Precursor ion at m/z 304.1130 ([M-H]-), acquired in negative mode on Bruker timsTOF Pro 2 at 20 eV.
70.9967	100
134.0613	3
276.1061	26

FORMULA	C15H19N3O2S
SMILES	CCCOc1cc(C)ccc1CNC(=O)c1snnc1C
